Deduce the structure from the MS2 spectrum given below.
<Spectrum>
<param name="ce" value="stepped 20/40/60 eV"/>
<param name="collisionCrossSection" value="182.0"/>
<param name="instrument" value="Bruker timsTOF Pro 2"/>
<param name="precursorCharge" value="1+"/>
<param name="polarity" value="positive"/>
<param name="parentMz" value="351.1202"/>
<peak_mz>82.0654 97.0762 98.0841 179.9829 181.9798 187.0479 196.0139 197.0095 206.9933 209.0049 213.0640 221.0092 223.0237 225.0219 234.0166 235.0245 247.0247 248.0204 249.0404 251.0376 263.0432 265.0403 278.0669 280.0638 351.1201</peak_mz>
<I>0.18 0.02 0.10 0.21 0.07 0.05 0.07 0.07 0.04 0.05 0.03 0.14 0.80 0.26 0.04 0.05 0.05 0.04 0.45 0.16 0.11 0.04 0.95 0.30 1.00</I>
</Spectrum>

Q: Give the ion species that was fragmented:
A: [M+H]+
Q: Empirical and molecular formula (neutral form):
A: C14H18ClF3N4O
Q: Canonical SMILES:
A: CCNC(=O)CN1CCN(c2ncc(C(F)(F)F)cc2Cl)CC1
